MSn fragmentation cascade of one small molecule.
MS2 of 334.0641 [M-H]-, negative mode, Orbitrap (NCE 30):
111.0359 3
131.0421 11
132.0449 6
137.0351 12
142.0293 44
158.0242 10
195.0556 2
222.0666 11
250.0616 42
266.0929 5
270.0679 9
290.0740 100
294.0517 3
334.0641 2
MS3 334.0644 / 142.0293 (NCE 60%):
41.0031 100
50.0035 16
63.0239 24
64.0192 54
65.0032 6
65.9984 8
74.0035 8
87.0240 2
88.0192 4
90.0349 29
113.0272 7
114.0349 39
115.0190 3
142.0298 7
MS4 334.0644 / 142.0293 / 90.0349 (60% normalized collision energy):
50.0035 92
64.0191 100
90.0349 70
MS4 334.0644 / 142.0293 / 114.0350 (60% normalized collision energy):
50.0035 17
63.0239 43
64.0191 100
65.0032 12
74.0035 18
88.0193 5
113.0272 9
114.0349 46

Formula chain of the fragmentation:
C15H10F2N3O4-, minus C6H6F2N2O3 gives C9H4NO-, minus C3O gives C6H4N-
C15H10F2N3O4-, minus C6H6F2N2O3 gives C9H4NO-, minus CO gives C8H4N-
{"formula": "C15H11F2N3O4", "smiles": "Cn1ncc(C(=O)Nc2ccc3oc(C(=O)O)cc3c2)c1C(F)F"}
